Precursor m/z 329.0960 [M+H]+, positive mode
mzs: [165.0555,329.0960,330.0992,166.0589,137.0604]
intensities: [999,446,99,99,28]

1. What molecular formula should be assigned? C17H16N2O3S
2. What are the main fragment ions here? 165.0555 C9H9O3+
3. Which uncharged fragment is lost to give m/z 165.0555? C8H8N2S
4. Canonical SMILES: COc1cc(OC)cc(C(=O)Nc2nc3ccc(C)cc3s2)c1
5. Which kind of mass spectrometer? Bruker timsTOF Pro 2
6. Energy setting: 20 eV
7. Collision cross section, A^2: 180.2
